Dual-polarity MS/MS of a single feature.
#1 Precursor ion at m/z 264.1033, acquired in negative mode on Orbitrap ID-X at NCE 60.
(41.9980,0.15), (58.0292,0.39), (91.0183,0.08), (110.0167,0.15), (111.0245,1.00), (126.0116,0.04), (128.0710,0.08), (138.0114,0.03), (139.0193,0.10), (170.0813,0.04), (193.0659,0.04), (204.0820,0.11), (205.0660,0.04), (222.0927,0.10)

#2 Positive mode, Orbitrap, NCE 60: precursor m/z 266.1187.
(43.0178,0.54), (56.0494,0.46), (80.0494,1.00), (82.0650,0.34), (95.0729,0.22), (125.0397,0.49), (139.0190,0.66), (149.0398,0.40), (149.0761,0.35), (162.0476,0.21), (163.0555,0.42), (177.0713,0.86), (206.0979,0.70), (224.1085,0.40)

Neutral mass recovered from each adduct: 265.1106 from 264.1033 as [M-H]-, 265.1114 from 266.1187 as [M+H]+.
{"formula": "C14H16FNO3", "fragments": "from the [M+H]+ precursor, 206.0979 C12H13FNO+; 177.0713 C11H10FO+; 139.0190 C7H4FO2+; 80.0494 C5H6N+; 43.0178 C2H3O+", "smiles": "CC(=O)N1CCC(C(=O)c2cc(F)ccc2O)CC1"}
